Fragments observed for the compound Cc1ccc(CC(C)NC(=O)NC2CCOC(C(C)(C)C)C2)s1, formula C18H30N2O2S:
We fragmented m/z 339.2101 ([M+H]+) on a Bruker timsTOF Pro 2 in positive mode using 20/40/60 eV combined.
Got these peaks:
[74.0607, 10] [C3H8NO+]
[81.0704, 14] [C6H9+]
[85.0653, 4] [C5H9O+]
[87.0810, 6] [C5H11O+]
[111.0267, 35] [C6H7S+]
[123.1172, 13] [C9H15+]
[139.0580, 78] [C8H11S+]
[141.1278, 23] [C9H17O+]
[156.0845, 20] [C8H14NS+]
[158.1543, 100] [C9H20NO+]
[199.0903, 17] [C9H15N2OS+]
[339.2103, 17] [C18H31N2O2S+]
CCS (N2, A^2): 180.6
